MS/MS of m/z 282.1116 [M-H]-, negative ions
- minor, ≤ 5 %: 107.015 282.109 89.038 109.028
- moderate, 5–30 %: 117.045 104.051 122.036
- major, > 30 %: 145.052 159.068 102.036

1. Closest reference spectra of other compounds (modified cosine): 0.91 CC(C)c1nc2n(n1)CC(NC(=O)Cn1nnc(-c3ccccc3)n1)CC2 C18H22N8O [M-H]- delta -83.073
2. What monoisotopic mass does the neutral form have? 283.1182
3. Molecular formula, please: C13H13N7O
4. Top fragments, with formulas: 159.068 C8H7N4-, 145.052 C7H5N4-, 122.036 C5H4N3O-
5. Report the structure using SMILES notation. Cn1cc(NC(=O)Cn2nnc(-c3ccccc3)n2)cn1
6. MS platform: Bruker timsTOF Pro 2
7. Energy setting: 20 eV
8. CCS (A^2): 173.2
